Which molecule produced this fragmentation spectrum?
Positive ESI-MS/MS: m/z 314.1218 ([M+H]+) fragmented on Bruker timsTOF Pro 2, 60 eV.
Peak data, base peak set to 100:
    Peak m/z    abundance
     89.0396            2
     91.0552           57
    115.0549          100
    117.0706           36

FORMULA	C18H19NO2S
RDBE	10
GROUPS	sulfonamide, benzene ring
SMILES	O=S(=O)(NCC1Cc2ccccc21)c1ccc2c(c1)CCC2
